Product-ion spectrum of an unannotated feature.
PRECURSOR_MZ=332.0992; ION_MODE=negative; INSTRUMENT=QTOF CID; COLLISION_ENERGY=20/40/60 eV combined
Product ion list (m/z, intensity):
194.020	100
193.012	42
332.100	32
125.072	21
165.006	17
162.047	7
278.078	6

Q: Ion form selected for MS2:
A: [M-H]-
Q: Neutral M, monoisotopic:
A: 333.1060
Q: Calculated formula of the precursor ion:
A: C15H15FN5OS-
Q: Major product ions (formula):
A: 194.020 C8H5FN3S-, 162.047 C8H5FN3-, 125.072 C6H9N2O-
Q: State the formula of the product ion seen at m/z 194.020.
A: C8H5FN3S-
Q: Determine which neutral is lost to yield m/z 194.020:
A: C7H10N2O
Q: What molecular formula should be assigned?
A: C15H16FN5OS
Q: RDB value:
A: 10
Q: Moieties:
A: thioether, benzene ring, aryl fluoride
Q: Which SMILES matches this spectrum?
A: c1cccc(-c2nnc(SCc3noc(C(C)(C)C)n3)[nH]2)c1F
